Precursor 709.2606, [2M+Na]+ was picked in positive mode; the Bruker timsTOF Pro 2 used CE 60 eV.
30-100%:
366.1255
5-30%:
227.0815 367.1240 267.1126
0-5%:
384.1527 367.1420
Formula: C18H21N3O2S
Precursor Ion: C36H42N6NaO4S2+
Fragments: 227.0815 C13H11N2O2+
Smiles: Cc1cnc(C(C)(C)NC(=O)c2ccc(C(=O)NC3CC3)cc2)s1
Name: N1-cyclopropyl-N4-[2-(5-methyl-1,3-thiazol-2-yl)propan-2-yl]benzene-1,4-dicarboxamide
